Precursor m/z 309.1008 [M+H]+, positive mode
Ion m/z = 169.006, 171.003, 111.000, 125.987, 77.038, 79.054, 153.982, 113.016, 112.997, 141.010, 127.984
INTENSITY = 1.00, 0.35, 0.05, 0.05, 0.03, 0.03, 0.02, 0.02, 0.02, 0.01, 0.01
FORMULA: C15H17ClN2O3
DIAGNOSTIC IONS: 77.038 = phenyl
SMILES: COc1cc(Cl)ccc1C(=O)N1C2CCC1(C(N)=O)CC2
INSTRUMENT: Bruker timsTOF Pro 2
COLLISION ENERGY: 40 eV
CCS: 168.1
